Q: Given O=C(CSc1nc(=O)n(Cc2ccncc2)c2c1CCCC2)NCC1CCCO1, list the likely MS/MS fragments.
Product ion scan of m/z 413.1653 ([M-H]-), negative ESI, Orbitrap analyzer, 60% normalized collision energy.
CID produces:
m/z I(rel) Annotation
82.995 100
179.027 56
174.059 53 C7H12NO2S-
